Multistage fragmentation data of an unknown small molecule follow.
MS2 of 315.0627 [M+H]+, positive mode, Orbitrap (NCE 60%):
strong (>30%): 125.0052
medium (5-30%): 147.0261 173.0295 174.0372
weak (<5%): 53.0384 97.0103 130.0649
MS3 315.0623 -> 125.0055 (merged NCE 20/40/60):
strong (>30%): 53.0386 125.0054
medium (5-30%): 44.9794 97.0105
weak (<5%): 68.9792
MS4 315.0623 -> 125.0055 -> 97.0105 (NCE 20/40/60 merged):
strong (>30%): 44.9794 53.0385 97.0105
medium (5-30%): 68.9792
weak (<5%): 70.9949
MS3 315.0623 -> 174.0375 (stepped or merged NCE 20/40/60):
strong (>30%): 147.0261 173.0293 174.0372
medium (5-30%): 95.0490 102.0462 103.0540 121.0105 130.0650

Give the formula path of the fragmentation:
C16H15N2OS2+ -(C10H10N2S)-> C6H5OS+ -(CO)-> C5H5S+
C16H15N2OS2+ -(C6H7NOS)-> C10H8NS+
formula: C16H14N2OS2
smiles: Cc1ccc(C(=O)NCc2cncc(-c3cccs3)c2)s1
